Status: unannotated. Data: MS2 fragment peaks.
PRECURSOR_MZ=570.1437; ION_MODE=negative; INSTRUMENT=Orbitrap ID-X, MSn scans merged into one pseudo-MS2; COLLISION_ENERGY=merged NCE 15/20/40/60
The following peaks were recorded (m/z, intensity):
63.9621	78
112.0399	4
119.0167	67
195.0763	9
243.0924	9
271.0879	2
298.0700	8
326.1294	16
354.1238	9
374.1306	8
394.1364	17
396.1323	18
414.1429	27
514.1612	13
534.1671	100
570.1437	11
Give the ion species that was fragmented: [M+Cl]-. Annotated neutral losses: ClH (hydrogen chloride) to 534.1671. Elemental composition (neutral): C23H29F4N3O5S. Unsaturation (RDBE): 9. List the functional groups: amide; sulfone; ketone; secondary amine; benzene ring; trifluoromethyl; aryl fluoride. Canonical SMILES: C(=O)(NC1CC1)C(=O)C(CC)NC(=O)C(CS(=O)(=O)CC1CC1)NC(c1ccc(F)cc1)C(F)(F)F.
